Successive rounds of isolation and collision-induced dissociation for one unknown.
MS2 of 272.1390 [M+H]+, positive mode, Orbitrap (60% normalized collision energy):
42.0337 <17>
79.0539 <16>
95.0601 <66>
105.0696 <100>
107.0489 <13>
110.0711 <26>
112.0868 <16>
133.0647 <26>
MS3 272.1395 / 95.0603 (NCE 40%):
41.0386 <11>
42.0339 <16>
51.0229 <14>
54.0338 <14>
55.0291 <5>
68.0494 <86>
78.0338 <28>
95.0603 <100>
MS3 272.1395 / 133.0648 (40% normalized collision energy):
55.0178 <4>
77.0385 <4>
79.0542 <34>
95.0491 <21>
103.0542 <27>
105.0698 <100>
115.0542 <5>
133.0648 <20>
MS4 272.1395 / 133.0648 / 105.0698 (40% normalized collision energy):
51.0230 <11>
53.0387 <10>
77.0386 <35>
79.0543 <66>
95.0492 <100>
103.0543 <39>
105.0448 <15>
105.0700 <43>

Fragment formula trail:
C15H18N3O2+, minus C10H11NO2 gives C5H7N2+
C15H18N3O2+, minus C6H9N3O gives C9H9O+, minus CO gives C8H9+
What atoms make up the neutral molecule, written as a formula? C15H17N3O2. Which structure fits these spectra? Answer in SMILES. Cc1n[nH]c(C)c1NC(=O)C1COc2ccccc2C1.
